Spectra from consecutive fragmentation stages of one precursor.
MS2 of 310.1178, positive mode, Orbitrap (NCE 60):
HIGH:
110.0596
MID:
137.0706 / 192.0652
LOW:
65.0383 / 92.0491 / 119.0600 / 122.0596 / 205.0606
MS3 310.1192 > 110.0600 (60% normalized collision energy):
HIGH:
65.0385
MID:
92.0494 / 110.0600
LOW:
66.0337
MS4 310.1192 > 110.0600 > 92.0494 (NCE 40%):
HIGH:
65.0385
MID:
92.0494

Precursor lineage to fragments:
C17H16N3O3+ -(C11H8N2O2)-> C6H8NO+ -(H2O)-> C6H6N+
adduct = [M+H]+
formula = C17H15N3O3
smiles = COc1ccc(NC(=O)c2cnc3c(C)cccn3c2=O)cc1
